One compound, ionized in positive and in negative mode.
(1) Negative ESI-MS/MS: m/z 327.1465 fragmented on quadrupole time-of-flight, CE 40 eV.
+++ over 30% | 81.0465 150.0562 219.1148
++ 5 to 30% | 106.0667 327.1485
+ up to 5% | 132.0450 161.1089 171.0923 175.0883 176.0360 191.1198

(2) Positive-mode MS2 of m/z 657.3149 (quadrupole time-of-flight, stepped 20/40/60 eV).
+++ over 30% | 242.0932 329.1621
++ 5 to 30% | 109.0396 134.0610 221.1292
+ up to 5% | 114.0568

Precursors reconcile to 328.1538 from 327.1465 as [M-H]-, 328.1538 from 657.3149 as [2M+H]+.
Question: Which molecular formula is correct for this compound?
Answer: C17H20N4O3
Question: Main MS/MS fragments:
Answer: from the [2M+H]+ precursor, 329.1621 C17H21N4O3+, 242.0932 C13H12N3O2+, 221.1292 C12H17N2O2+, 134.0610 C8H8NO+, 109.0396 C5H5N2O+
Question: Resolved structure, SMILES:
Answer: Cc1nc(C(=O)Nc2ccc(C)c(C(=O)N3CCOCC3)c2)c[nH]1
Question: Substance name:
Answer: 2-methyl-N-[4-methyl-3-(morpholine-4-carbonyl)phenyl]-1H-imidazole-4-carboxamide
